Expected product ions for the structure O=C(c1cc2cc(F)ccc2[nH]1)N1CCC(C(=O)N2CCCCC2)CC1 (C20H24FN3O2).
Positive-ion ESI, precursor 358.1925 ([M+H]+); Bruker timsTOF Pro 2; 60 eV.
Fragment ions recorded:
high, > 30 %: 84.080 [C5H10N+] 86.096 [C5H12N+] 107.029 134.040 [C8H5FN+] 162.035 [C9H5FNO+] | mid, 5–30 %: 98.097 [C6H12N+] 112.076 [C6H10NO+] 168.138 [C10H18NO+] 197.165 [C11H21N2O+] | low, ≤ 5 %: 69.070 [C5H9+] 148.055
